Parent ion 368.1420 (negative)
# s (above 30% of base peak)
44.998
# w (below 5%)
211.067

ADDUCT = [M+HCOO]-
CANDIDATE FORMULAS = C21H22ClN (-0.9 ppm), C19H18FN3O (+1.3 ppm), C9H19F2N9S (-4.4 ppm); 18 CHNOPSFCl formulas within 5 ppm
FORMULA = C19H18FN3O
SMILES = c1cccn2c(CCC(=O)NC3CC3)c(-c3ccc(F)cc3)nc12
INSTRUMENT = Orbitrap ID-X
COLLISION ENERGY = NCE 60
